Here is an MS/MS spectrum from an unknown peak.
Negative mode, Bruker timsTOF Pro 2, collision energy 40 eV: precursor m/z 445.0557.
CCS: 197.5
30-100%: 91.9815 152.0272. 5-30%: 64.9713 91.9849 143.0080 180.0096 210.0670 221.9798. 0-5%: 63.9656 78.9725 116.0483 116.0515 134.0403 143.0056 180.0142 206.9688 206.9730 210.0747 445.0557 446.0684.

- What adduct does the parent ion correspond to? [M-H]-
- What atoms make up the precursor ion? C19H20Cl2FN2O3S-
- Note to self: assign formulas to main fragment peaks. 221.9798 C7H6ClFNO2S-; 210.0670 C11H13ClNO-; 152.0272 C8H7ClN-; 91.9815 CH2NO2S-; 64.9713 HO2S-
- m/z 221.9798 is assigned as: C7H6ClFNO2S-
- Suggest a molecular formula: C19H21Cl2FN2O3S
- Degree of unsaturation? 9
- Elucidated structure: O=S(=O)(Cc1ccc(F)c(Cl)c1)NCC(c1ccccc1Cl)N1CCOCC1
